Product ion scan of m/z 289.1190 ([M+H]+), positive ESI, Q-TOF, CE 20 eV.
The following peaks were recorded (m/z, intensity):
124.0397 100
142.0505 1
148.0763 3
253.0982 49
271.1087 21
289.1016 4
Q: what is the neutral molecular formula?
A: C15H16N2O4
Q: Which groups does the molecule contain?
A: carboxylic acid; amide; benzene ring
Q: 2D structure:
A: CCc1ocnc1C(=O)Nc1cccc(CCC(=O)O)c1
